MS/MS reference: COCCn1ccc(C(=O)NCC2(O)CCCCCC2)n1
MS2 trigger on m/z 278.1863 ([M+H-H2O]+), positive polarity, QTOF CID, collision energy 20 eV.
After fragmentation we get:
strong (>30%): 170.0934 [C7H12N3O2+] 153.0664 [C7H9N2O2+]
medium (5-30%): 278.1873 [C15H24N3O2+] 109.1017 [C8H13+]
weak (<5%): 182.0916 [C8H12N3O2+]
Collision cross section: 175.4
